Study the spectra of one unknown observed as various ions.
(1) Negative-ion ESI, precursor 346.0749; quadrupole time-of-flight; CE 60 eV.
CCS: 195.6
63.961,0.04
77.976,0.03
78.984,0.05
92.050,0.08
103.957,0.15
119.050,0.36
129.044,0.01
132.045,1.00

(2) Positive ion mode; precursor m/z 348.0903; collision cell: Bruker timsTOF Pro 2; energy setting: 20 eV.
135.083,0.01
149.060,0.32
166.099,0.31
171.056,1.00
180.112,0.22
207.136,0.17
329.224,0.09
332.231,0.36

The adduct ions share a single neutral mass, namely 347.0822 from 346.0749 as [M-H]-; 347.0830 from 348.0903 as [M+H]+.
So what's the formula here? C17H17NO5S. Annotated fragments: from the [M+H]+ precursor, 149.060 C9H9O2+. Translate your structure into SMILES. c1ccccc1NC(=O)CS(=O)(=O)Cc1cccc2c1OCCO2.
